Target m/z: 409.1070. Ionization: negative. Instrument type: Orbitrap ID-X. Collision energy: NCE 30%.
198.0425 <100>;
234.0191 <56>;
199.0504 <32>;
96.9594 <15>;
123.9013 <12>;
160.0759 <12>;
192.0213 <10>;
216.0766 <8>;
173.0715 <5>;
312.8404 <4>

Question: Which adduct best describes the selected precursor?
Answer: [M-H]-
Question: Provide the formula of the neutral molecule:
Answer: C21H19ClN4O3
Question: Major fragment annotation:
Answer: 199.0504 C11H7N2O2-; 192.0213 C10H7ClNO-; 173.0715 C10H9N2O-
Question: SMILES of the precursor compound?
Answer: CC(=O)Nc1cccc(C(C)=NNC(=O)c2c(-c3ccccc3Cl)noc2C)c1
Question: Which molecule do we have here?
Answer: N-[3-(N-{[3-(2-chlorophenyl)-5-methyl-4-isoxazolyl]carbonyl}ethanehydrazonoyl)phenyl]acetamide
